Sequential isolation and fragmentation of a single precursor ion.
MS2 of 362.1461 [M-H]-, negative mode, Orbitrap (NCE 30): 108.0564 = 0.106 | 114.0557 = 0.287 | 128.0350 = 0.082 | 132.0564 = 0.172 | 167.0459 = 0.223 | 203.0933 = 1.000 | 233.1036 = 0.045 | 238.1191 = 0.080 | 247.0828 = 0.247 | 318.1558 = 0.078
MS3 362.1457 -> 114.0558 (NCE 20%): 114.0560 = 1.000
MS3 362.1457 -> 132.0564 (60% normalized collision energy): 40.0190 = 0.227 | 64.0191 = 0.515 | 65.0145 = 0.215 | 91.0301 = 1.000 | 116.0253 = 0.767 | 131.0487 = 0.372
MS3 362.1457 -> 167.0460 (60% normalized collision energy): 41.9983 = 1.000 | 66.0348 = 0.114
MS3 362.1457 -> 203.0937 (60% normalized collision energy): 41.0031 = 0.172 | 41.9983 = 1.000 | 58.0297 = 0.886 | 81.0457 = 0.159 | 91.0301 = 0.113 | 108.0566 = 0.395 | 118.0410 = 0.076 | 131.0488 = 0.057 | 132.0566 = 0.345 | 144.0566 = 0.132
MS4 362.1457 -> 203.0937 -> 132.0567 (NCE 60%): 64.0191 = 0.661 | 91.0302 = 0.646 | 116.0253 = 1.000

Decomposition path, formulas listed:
C16H20N5O5- -(C11H12N4O3)-> C5H8NO2-
C16H20N5O5- -(C9H14N2O5)-> C7H6N3-
C16H20N5O5- -(C9H13N3O2)-> C7H7N2O3-
C16H20N5O5- -(C6H9NO4)-> C10H11N4O- -(C3H5NO)-> C7H6N3-
{"formula": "C16H21N5O5", "smiles": "O=C1CCC(C(=O)NC(Cc2cnc[nH]2)C(=O)N2CCCC2C(=O)O)N1", "name": "Pglu-his-pro"}
